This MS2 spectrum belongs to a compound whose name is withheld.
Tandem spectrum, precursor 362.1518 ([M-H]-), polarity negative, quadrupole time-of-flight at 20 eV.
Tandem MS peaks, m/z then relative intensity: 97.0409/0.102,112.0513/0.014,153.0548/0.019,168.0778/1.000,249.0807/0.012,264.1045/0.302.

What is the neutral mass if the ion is [M-H]-? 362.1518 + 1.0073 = 363.1591 Da.
A 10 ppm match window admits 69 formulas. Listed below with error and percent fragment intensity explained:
C14H21N9OS +0.3 ppm, 100%
C18H22FN3O4 -1.0 ppm, 100%
C21H21N3O3 +2.2 ppm, 100%
C11H19F2N9O3 +3.3 ppm, 100%
Tie-break: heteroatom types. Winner C21H21N3O3 (+2.2 ppm, RDBE 13); runner-up C14H21N9OS needs more element kinds.
Here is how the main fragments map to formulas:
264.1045 C17H14NO2-, loss of C4H6N2O
168.0778 C7H10N3O2-, loss of C14H10O
97.0409 C4H5N2O-, loss of C17H15NO2
Our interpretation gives 2-(2-{[1,1'-biphenyl]-4-yl}-N-methylacetamido)-N-(5-methyl-1,2-oxazol-3-yl)acetamide (C21H21N3O3): Cc1cc(NC(=O)CN(C)C(=O)Cc2ccc(-c3ccccc3)cc2)no1
